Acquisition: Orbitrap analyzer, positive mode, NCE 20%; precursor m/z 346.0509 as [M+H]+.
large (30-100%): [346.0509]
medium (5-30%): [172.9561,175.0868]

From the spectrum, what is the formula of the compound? C17H13Cl2N3O. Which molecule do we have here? 2,4-dichloro-N-(5,7-dimethyl-1,8-naphthyridin-2-yl)benzamide. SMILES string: Cc1cc(C)c2ccc(NC(=O)c3ccc(Cl)cc3Cl)nc2n1.
